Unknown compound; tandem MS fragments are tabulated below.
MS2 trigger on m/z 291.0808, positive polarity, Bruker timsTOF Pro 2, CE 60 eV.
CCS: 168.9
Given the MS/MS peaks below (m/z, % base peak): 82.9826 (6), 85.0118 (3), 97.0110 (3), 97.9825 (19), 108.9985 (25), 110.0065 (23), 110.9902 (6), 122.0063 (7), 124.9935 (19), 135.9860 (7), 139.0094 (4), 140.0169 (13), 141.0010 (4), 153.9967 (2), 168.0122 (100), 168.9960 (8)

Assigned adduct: [M+H]+. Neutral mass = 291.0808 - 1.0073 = 290.0735 Da.
A 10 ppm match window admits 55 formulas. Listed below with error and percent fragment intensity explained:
C11H15FN2O4S -0.5 ppm, 100%
C14H14N2O3S +3.5 ppm, 100%
C9H15ClN6OS +6.4 ppm, 100%
Fragment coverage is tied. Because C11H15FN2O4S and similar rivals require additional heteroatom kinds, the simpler C14H14N2O3S is chosen (+3.5 ppm; RDBE 9).
Main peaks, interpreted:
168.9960 C7H5O3S+, loss of C7H10N2
168.0122 C7H6NO2S+, loss of C7H9NO
140.0169 C6H6NOS+, loss of C8H9NO2
135.9860 C6H2NOS+, loss of C8H13NO2
97.9825 C4H2OS+, loss of C10H13N2O2
Possible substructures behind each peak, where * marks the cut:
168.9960 *C(=O)c1ccc(C(=O)OC)s1
We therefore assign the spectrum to CCN(C(=O)c1ccc(C(=O)OC)s1)c1ccncc1, a compound of formula C14H14N2O3S.
